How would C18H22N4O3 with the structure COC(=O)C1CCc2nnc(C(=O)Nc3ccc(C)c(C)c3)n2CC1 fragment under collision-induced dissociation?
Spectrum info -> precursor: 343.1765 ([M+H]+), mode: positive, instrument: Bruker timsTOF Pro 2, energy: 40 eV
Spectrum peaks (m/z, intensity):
- 94.0654:7
- 109.0764:5
- 136.0875:100
- 148.0761:13
- 162.0668:40
- 164.0821:21
- 190.0616:11
- 194.0926:5
- 196.1087:42
- 222.0875:6
- 265.1445:10
- 283.1551:6
- 325.1672:7
- 343.1768:14
Collision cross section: 190.7
